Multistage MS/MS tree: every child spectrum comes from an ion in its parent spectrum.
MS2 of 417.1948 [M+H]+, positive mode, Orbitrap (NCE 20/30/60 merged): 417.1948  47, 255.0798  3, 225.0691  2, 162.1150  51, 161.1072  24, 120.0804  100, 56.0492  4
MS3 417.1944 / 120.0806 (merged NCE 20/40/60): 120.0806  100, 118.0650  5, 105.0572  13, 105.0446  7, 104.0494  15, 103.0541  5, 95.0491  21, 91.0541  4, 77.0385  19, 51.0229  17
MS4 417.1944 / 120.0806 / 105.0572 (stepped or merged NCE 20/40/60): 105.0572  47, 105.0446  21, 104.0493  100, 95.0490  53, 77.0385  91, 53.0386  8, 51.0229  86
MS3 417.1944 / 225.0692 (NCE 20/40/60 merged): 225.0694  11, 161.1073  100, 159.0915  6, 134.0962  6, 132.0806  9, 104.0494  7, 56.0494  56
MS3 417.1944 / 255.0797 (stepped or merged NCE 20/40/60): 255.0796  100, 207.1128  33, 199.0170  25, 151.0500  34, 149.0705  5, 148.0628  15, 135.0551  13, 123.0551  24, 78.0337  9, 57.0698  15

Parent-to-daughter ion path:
C21H29N4O3S+, minus C13H19N3O3S gives C8H10N+, minus CH3 gives C7H7N+
C21H29N4O3S+, minus C11H16N2O gives C10H13N2O2S+
C21H29N4O3S+, minus C10H14N2 gives C11H15N2O3S+
- Neutral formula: C21H28N4O3S
- Compound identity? 2-(2-METHYLPROPYL)-7-[(4-PHENYLPIPERAZIN-1-YL)SULFONYL]-1H,2H,3H,4H-PYRROLO[1,2-A]PYRAZIN-1-ONE
- Please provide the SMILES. CC(C)CN1CCn2cc(S(=O)(=O)N3CCN(c4ccccc4)CC3)cc2C1=O
